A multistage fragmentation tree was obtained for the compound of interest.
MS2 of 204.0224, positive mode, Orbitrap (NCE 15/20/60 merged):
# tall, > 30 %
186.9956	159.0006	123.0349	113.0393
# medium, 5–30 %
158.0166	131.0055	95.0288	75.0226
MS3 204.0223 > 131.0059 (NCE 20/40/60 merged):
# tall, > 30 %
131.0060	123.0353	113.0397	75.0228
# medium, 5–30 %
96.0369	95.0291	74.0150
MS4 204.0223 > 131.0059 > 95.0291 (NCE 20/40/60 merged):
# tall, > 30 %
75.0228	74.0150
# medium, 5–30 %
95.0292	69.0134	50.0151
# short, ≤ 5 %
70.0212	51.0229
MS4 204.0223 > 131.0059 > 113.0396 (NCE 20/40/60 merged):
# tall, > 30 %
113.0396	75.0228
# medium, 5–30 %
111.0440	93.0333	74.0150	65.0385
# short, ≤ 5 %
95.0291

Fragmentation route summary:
C8H8ClFNO2+ -(C2H3NO2)-> C6H5ClF+ -(ClH)-> C6H4F+
Q: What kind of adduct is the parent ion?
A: [M+H]+
Q: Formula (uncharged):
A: C8H7ClFNO2
Q: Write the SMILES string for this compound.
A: NC(C(=O)O)c1ccc(Cl)c(F)c1
